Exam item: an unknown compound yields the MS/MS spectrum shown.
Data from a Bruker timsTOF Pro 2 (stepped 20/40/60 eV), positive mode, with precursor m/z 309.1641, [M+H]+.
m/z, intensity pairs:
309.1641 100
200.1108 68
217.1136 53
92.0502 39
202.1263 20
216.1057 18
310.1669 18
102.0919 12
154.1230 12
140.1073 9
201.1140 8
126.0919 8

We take [M+H]+, so the intact neutral weighs 309.1641 - 1.0073 = 308.1568 Da.
How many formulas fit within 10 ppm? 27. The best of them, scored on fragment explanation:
C13H25FN2O3S -0.5 ppm, 56%
C11H19F3N6O -1.4 ppm, 57%
C16H24N2O2S +3.2 ppm, 90%
C13H28N2O2S2 -7.8 ppm, 76%
C9H21FN8OS +8.2 ppm, 59%
C16H24N2O2S explains the most fragment signal, so it is taken as the formula (+3.2 ppm, 6 rings plus double bonds).
Consistent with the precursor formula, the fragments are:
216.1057 C10H18NO2S+, loss of C6H7N
200.1108 C10H18NOS+, loss of C6H7NO
154.1230 C9H16NO+, loss of C7H9NOS
140.1073 C8H14NO+, loss of C8H11NOS
126.0919 C7H12NO+, loss of C9H13NOS
102.0919 C5H12NO+, loss of C11H13NOS
92.0502 C6H6N+, loss of C10H19NO2S
Matched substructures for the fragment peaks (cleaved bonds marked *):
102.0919 *CN(CC)CCO*
The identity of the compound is CCN1CCOC2(CCS(=O)(=Nc3ccccc3)CC2)C1, formula C16H24N2O2S.
